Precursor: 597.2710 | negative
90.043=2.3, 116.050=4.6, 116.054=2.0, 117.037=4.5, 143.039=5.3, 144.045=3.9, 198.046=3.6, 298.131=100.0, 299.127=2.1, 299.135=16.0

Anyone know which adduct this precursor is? [2M-H]-
Formula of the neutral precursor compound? C15H17N5O2
Top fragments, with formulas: 298.131 C15H16N5O2-
Q: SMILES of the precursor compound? C1CN(C)C(=O)CN(C(=O)c2nn[nH]c2-c2ccccc2)C1
Chemical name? 1-methyl-4-(5-phenyl-1H-1,2,3-triazole-4-carbonyl)-1,4-diazepan-2-one
Which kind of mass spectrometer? Bruker timsTOF Pro 2
Which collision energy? 60 eV
CCS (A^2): 244.3
